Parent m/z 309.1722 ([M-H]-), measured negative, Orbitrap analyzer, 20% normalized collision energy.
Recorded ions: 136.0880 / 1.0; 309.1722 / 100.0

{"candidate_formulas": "C18H22N4O (+0.4 ppm), C15H31FOS2 (-1.8 ppm), C10H26N6O3S (+2.5 ppm), C16H27N2O2P (-5.0 ppm); 11 CHNOPSFCl formulas within 5 ppm", "formula": "C18H22N4O", "smiles": "Cc1nc(C2CCN(C(=O)C3(c4ccccc4)CC3)CC2)n[nH]1"}
